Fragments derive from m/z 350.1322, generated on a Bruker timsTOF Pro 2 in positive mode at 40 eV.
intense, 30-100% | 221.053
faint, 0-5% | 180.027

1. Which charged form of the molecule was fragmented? [M+H]+
2. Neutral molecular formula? C17H17F2N3O3
3. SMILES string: Cn1cc(C(=O)N2CCCC(C(=O)O)C2)c(-c2ccc(F)cc2F)n1
